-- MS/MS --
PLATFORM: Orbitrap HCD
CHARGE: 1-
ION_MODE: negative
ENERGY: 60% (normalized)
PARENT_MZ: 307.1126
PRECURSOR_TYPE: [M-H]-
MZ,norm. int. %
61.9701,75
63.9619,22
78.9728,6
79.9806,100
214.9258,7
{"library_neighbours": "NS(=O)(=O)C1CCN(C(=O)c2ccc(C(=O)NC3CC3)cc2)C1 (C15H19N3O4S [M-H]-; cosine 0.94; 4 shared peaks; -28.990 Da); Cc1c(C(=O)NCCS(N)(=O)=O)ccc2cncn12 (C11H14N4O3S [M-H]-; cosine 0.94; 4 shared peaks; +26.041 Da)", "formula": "C15H20N2O3S", "fragments": "79.9806 H2NO2S-; 63.9619 O2S-; 61.9701 NOS-", "smiles": "Cc1cccc(C2(C(=O)N3CCC(S(N)(=O)=O)C3)CC2)c1"}
